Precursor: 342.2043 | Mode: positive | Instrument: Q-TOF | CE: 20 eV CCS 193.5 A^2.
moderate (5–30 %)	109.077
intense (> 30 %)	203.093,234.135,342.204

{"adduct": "[M+H]+", "neutral_mass": "341.1964", "formula": "C17H23N7O", "precursor_ion": "C17H24N7O+", "smiles": "Cc1nn(C)c(C)c1-c1cc(C(=O)N(C)C(C)c2cnn(C)c2)[nH]n1"}
